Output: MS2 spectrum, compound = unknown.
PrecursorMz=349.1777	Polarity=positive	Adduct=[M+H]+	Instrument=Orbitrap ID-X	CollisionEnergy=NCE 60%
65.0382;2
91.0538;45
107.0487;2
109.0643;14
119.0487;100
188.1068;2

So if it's [M+H]+, the molecule itself is 349.1777 - 1.0073 = 348.1704 Da.
Elemental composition C19H20N6O (+1.6 ppm, RDBE 13), picked from 28 formulas within 5 ppm.
Main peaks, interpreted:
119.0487 C8H7O+, loss of C11H14N6
91.0538 C7H7+, loss of C12H14N6O
Match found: C19H20N6O / Cc1ccccc1C(=O)N1CCN(c2cc(-n3cccn3)ncn2)CC1
